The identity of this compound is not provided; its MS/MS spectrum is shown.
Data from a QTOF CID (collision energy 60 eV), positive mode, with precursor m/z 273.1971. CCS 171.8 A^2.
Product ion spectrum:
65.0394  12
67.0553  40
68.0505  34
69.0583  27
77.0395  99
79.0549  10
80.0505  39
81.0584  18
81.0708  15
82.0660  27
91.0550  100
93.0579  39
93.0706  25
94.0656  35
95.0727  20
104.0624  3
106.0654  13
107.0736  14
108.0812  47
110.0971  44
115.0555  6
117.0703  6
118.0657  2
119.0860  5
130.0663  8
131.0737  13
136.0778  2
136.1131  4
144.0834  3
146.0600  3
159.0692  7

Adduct [M+H]+ -> M = 273.1971 - 1.0073 = 272.1898 Da
With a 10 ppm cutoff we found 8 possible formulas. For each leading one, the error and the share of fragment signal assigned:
C14H25FN2O2 -0.7 ppm, 63%
C17H24N2O +3.5 ppm, 100%
C10H21FN8 +9.2 ppm, 95%
Result: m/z 159.0692 explained (C10H9NO+, C17H24N2O); not explained (C10H21FN8).
Preferred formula C17H24N2O -- +3.5 ppm, RDBE 7, strongest fragment support.
The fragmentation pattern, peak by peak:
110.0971 C7H12N+, loss of C10H13NO
108.0812 C7H10N+, loss of C10H15NO
93.0579 C6H7N+, loss of C11H18NO
91.0550 C7H7+, loss of C10H18N2O; benzyl/tropylium
80.0505 C5H6N+, loss of C12H19NO
77.0395 C6H5+, loss of C11H20N2O; phenyl
67.0553 C5H7+, loss of C12H18N2O
Which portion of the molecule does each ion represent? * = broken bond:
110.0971 *C1CCC(C2CC2)N1
108.0812 *C1CCC(C2CC2)N1
91.0550 *c1ccc(C)c(*)c1
80.0505 *CC(N*)C1CC1
Record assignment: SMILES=CCc1cc(NC(=O)C2CCC(C3CC3)N2)ccc1C; formula=C17H24N2O
